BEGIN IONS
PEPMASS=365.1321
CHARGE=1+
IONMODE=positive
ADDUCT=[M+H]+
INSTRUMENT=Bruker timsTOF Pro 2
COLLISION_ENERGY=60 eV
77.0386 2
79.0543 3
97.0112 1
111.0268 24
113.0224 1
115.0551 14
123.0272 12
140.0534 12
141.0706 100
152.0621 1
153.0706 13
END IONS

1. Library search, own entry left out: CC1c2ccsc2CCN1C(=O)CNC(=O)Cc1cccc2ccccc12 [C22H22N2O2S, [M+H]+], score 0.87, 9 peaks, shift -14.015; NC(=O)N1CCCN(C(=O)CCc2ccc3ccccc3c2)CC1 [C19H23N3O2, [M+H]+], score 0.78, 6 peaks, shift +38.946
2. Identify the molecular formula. C21H20N2O2S
3. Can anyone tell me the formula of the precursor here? C21H21N2O2S+
4. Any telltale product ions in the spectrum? 77.0386 = phenyl
5. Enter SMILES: O=C(Cc1cccc2ccccc12)NCC(=O)N1CCc2sccc2C1
